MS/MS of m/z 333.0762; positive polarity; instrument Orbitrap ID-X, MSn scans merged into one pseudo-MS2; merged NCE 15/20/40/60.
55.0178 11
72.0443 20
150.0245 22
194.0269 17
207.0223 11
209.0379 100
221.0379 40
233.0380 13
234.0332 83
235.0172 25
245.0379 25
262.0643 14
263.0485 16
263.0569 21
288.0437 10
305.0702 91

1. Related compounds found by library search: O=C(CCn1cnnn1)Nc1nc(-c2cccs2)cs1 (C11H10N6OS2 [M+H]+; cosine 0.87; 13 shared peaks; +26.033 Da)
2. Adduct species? [M+H]+
3. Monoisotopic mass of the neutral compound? 332.0692
4. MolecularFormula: C13H12N6O3S
5. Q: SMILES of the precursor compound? c12cc(C(=O)OC)ccc1nc(NC(=O)CCn1cnnn1)s2
